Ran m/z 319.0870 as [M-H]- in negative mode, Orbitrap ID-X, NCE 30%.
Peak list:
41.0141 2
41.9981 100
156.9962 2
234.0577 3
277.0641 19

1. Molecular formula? C14H16N4O3S
2. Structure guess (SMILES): C(N)(N)=NC(=O)c1cc(S(C)(=O)=O)c(-n2cccc2)cc1C
3. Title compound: Eniporide
